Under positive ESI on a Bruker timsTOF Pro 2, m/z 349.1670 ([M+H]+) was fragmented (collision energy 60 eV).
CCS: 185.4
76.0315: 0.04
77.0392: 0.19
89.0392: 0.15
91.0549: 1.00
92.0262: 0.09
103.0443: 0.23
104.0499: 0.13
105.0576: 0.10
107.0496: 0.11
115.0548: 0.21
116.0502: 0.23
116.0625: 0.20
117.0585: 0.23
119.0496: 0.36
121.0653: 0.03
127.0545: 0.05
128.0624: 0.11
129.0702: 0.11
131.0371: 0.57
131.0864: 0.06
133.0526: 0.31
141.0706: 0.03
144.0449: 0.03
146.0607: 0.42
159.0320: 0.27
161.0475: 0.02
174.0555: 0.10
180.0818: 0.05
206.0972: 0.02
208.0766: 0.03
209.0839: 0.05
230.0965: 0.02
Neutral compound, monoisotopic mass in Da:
348.1586
Assigned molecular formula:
C20H20N4O2
Main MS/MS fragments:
146.0607 C9H8NO+; 133.0526 C6H5N4+; 131.0371 C6H3N4+; 117.0585 C8H7N+; 116.0625 C9H8+; 116.0502 C8H6N+; 115.0548 C9H7+; 91.0549 C7H7+
Assign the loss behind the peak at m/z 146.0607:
C11H13N3O
State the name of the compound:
4-(2-benzylazetidine-1-carbonyl)-1-(3-methoxyphenyl)-1H-1,2,3-triazole
Q: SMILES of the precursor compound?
COc1cccc(-n2cc(C(=O)N3CCC3Cc3ccccc3)nn2)c1
